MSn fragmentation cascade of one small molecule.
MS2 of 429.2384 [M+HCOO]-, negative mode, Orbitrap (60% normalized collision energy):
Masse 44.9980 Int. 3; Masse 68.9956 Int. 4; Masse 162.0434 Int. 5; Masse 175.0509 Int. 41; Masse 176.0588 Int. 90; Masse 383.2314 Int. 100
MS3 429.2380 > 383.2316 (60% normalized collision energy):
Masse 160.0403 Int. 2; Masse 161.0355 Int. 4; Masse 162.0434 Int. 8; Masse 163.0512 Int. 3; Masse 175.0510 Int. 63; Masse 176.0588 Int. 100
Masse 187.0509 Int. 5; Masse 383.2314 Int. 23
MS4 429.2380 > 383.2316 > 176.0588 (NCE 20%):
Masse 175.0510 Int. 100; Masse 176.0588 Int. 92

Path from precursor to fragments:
C24H33N2O5- -(CH2O2)-> C23H31N2O3- -(C14H23O)-> C9H8N2O2-
Best-fit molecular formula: C23H32N2O3
What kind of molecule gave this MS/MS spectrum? Isoindoles and derivatives / Isoindoles
Best-matching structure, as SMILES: CC1CCC2C(C)(C)C(O)CCC2(C)C12Cc1c(O)cc3c(c1O2)C(N)=NC3
